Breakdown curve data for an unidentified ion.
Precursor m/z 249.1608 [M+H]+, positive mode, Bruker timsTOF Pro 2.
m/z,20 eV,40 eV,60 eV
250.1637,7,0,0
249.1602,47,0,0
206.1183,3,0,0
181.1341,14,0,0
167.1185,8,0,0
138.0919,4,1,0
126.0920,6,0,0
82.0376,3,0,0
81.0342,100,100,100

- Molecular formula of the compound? C14H20N2O2
- Translate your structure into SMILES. C1CCN(Cc2ccco2)CCN1C(=O)C1CC1
